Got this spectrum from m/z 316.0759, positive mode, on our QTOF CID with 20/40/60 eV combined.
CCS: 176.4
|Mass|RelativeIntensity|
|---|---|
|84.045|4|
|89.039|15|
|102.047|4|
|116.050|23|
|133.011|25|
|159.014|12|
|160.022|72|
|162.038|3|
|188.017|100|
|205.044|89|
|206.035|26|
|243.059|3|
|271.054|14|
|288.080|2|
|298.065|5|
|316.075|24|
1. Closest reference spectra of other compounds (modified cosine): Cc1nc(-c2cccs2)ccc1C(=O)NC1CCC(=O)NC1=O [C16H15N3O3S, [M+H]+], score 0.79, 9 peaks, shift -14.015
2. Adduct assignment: [M+H]+
3. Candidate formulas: C15H13N3O3S (+2.7 ppm), C13H15FNO5P (+4.6 ppm), C15H16ClF2NS (+8.3 ppm); 62 CHNOPSFCl formulas within 10 ppm
4. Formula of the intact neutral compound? C15H13N3O3S
5. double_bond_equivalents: 11
6. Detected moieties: amide; imide; benzene ring; thiazole
7. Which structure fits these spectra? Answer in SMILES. O=C1CCC(NC(=O)c2nc(-c3ccccc3)cs2)C(=O)N1
